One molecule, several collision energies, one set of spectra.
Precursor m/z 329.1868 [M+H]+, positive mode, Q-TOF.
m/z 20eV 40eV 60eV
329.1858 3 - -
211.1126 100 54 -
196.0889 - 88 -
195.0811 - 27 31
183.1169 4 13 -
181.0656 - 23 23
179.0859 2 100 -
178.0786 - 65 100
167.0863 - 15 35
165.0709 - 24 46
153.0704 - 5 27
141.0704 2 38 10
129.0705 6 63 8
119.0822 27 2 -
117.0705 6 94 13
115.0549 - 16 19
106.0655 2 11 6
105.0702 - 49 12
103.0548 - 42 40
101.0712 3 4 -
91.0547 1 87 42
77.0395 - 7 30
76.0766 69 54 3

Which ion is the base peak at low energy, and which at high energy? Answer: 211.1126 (C15H15O+) and 178.0786 (C14H10+), respectively.
Molecular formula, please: C19H24N2O3
Which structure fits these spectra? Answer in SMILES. c1ccccc1C(Cc1cccc(OC)c1)NC(=O)NCC(C)O
